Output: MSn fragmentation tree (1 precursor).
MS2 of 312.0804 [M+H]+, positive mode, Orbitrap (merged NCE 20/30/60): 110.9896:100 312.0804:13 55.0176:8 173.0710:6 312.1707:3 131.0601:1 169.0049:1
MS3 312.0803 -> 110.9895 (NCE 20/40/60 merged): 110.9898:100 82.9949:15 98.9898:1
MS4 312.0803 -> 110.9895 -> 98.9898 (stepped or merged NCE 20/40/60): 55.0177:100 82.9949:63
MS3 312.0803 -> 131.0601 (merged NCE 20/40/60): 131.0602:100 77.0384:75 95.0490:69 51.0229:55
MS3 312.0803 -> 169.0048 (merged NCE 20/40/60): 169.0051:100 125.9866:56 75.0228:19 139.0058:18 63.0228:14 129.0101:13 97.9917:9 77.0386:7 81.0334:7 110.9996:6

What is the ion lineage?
C16H14N3O2S+ -(C11H11N3O)-> C5H3OS+ -(C)-> C4H3OS+
C16H14N3O2S+ -(C8H7NO2S)-> C8H7N2+
- Top-ranked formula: C16H13N3O2S
- Proposed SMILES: O=C(c1cccs1)N1CC(c2nc(-c3ccccc3)no2)C1
